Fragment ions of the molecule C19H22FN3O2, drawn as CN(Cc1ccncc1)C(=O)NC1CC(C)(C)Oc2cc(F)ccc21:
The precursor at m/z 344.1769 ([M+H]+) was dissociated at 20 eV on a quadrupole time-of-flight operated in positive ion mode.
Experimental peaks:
• 121.076 ... 120 C7H9N2+
• 165.090 ... 160
• 166.098 ... 921
• 179.087 ... 859 C11H12FO+
• 344.178 ... 1000 C19H23FN3O2+
